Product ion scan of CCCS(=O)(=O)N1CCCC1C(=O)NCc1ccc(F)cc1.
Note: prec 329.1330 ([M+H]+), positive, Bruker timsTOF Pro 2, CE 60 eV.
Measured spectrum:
[m/z 70.065 I 13 <C4H8N+> | m/z 83.029 I 18 | m/z 89.039 I 2 <C7H5+> | m/z 109.045 I 100 <C7H6F+>]
Collision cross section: 176.4
